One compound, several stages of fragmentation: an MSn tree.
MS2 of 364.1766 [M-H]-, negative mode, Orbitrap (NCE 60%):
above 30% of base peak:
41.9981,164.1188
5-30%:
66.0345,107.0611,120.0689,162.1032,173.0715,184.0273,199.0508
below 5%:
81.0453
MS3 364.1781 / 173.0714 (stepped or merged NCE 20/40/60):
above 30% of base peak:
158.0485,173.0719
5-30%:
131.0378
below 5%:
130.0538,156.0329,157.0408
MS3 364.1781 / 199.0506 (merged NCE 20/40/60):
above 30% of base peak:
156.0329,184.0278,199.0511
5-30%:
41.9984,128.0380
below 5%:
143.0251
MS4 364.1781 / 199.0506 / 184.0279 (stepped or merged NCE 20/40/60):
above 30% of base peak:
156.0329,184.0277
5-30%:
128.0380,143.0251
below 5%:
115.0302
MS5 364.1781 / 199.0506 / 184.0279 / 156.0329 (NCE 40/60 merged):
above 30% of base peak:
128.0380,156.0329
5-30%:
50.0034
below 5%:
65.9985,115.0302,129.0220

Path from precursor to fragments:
C20H22N5O2-, minus C10H13N3O gives C10H9N2O-
C20H22N5O2-, minus C9H15N3 gives C11H7N2O2-, minus CH3 gives C10H4N2O2-, minus CO gives C9H4N2O-
{"formula": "C20H23N5O2", "smiles": "Cc1[nH]ncc1C1CCN(C(=O)Nc2ccc3ccc(=O)n(C)c3c2)CC1"}
